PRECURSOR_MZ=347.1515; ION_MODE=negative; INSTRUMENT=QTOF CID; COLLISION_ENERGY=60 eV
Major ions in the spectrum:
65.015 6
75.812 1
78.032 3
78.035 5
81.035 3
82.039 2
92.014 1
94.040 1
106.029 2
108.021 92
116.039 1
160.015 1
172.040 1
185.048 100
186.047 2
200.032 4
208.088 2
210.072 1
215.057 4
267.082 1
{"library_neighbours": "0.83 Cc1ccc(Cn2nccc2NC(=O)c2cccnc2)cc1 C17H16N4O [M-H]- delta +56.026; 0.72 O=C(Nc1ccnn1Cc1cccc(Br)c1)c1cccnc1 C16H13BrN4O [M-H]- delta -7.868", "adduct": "[M-H]-", "neutral_mass": "348.1586", "candidate_formulas": "C20H20N4O2 (+0.4 ppm), C14H25ClF4N2O (-1.1 ppm), C15H23F3N4S (-2.2 ppm); 60 CHNOPSFCl formulas within 10 ppm", "formula": "C20H20N4O2", "fragments": "185.048 C9H5N4O-; 108.021 C4H2N3O-; 65.015 C3HN2-", "groups": "amide, methoxy, benzene ring, pyridine, pyrazole", "smiles": "COc1ncccc1C(=O)Nc1ccnn1C1CCCc2ccccc21"}
